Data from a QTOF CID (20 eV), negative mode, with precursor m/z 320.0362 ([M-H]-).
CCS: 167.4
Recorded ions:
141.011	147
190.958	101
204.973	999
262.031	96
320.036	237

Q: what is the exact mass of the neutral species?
321.0438
Assign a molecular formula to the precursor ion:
C12H15ClNO5S-
Interpreted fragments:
262.031 C10H13ClNO3S-; 204.973 C7H6ClO3S-; 190.958 C6H4ClO3S-; 141.011 C7H6ClO-
Fragment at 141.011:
C7H6ClO-
Which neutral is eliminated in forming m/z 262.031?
C2H2O2
Proposed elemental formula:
C12H16ClNO5S
Compute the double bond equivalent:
5
Contained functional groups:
carboxylic acid, methoxy, sulfonamide, benzene ring, aryl chloride
Connectivity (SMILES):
CCCN(CC(=O)O)S(=O)(=O)c1ccc(Cl)cc1OC
Which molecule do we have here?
2-(N-propyl-4-chloro-2-methoxybenzenesulfonamido)acetic acid
